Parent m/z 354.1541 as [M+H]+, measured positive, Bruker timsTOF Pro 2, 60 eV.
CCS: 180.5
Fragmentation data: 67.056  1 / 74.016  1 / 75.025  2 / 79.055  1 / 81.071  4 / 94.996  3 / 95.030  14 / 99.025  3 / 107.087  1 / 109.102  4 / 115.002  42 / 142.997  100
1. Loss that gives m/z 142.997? C12H21NO2
2. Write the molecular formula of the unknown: C18H24FNO3S
3. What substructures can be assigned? amide; benzene ring; aryl fluoride
4. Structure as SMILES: C1CCCC=C1CCNC(=O)C(C)CS(=O)(=O)c1ccc(F)cc1
